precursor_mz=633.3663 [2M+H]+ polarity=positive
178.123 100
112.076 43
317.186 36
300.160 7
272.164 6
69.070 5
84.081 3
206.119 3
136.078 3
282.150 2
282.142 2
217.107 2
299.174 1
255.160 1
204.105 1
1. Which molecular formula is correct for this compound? C18H24N2O3
2. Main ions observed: 317.186 C18H25N2O3+; 178.123 C11H16NO+; 112.076 C6H10NO+
3. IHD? 8
4. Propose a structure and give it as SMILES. C1CCCc2cc(OC)ccc2N1C(=O)C1CCCCC(=O)N1
5. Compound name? 7-(7-methoxy-2,3,4,5-tetrahydro-1H-1-benzazepine-1-carbonyl)azepan-2-one
6. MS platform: Bruker timsTOF Pro 2
7. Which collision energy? 60 eV
8. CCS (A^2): 263.4
